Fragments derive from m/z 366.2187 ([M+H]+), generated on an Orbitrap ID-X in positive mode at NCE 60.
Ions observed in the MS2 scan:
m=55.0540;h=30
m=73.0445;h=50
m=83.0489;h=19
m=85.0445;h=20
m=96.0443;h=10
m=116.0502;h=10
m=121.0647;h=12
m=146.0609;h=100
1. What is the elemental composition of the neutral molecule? C19H28FN3O3
2. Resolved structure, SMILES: COc1ccccc1C(CNC(=O)N1CCC(F)(CO)C1)N1CCCC1
